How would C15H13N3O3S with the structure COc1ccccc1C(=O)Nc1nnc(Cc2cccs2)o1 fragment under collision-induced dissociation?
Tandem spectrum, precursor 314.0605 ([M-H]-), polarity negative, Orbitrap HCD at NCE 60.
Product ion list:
#m/z;intensidade
175.050;1.00
160.027;0.94
132.032;0.35
117.021;0.26
89.026;0.20
41.998;0.15
